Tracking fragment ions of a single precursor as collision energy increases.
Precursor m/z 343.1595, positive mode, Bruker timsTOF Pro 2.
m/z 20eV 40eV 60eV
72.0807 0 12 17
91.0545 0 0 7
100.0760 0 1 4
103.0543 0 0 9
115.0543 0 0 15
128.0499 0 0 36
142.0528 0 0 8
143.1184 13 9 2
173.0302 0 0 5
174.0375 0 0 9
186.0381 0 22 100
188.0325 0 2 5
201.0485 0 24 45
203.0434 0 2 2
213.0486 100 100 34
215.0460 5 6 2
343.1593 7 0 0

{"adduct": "[M+H]+", "fragments": "213.0486 C12H9N2S+; 201.0485 C11H9N2S+; 143.1184 C7H15N2O+; 72.0807 C4H10N+", "formula": "C18H22N4OS", "smiles": "CC(C)NC(=O)CN(C)Cc1c(-c2ccccc2)nc2sccn12"}
